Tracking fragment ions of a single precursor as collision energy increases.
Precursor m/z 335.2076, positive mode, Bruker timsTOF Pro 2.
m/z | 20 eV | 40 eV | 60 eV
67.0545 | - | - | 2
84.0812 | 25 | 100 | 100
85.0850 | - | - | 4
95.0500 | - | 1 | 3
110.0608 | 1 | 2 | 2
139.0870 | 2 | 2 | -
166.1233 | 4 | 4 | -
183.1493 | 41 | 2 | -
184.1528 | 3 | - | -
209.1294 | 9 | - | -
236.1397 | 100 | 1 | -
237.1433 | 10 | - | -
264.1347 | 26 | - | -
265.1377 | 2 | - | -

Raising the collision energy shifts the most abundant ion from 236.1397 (C12H18N3O2+) to 84.0812 (C5H10N+).
Precursor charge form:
[M+H]+
Interpreted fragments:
264.1347 C13H18N3O3+, 236.1397 C12H18N3O2+, 183.1493 C10H19N2O+, 84.0812 C5H10N+
MolecularFormula:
C17H26N4O3
Translate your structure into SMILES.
C1(NC(=O)Nc2c(C)noc2CC)(C(=O)NCC2CC2)CCCC1
